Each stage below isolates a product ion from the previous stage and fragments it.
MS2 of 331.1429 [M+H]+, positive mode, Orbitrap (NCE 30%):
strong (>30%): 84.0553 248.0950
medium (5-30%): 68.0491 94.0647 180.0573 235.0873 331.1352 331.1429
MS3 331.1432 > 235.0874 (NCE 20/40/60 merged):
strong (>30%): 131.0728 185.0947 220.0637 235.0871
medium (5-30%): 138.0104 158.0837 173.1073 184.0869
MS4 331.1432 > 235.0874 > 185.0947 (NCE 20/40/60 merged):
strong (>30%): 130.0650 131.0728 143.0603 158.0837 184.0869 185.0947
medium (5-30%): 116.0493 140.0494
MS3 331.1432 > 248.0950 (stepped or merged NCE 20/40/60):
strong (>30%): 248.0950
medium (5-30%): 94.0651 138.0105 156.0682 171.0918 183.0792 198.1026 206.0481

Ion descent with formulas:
C16H20ClN6+ -(C4H6N3)-> C12H14ClN3+ -(CH3Cl)-> C11H11N3+
C16H20ClN6+ -(C3H5N3)-> C13H15ClN3+
{"formula": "C16H19ClN6", "smiles": "CC(C)c1c(NCc2cnnn2C)cnn1-c1ccccc1Cl"}
